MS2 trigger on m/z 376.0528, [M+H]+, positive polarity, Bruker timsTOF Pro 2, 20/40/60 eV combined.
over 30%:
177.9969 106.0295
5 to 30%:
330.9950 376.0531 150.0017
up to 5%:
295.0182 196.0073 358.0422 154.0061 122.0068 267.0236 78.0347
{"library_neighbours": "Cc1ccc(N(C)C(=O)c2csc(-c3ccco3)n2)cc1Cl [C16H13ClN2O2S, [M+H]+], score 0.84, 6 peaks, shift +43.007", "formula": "C17H14ClN3O3S", "smiles": "c1cc(Cl)c(NC(=O)c2csc(-c3ccco3)n2)cc1C(=O)N(C)C"}
